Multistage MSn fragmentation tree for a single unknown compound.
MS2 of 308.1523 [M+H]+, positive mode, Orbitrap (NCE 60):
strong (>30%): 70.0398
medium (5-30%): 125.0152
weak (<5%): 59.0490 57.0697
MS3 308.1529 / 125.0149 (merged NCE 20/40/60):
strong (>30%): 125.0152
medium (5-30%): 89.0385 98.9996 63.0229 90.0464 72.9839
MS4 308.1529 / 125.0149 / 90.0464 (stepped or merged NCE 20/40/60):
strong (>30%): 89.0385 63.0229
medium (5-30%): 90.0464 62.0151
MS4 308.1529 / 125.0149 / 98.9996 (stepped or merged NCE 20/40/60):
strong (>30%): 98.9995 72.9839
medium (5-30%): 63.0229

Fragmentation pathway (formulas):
C16H23ClN3O+, minus C9H17N3O gives C7H6Cl+, minus Cl gives C7H6+
C16H23ClN3O+, minus C9H17N3O gives C7H6Cl+, minus C2H2 gives C5H4Cl+
Formula: C16H22ClN3O
Smiles: CC(C)(C)C(O)(CCc1ccc(Cl)cc1)Cn1cncn1
Name: Tebuconazole
